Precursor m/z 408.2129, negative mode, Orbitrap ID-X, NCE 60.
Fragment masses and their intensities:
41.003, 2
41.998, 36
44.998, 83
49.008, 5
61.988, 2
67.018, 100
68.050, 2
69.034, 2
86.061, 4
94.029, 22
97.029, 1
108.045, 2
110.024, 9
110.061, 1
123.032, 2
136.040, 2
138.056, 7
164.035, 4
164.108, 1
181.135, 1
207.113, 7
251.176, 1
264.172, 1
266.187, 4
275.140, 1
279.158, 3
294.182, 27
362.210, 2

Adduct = [M+HCOO]-
Formula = C19H29N3O4
Smiles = c1cc(C(=O)NC(C)C(=O)NCC2(N3CCOCC3)CCCCC2)co1
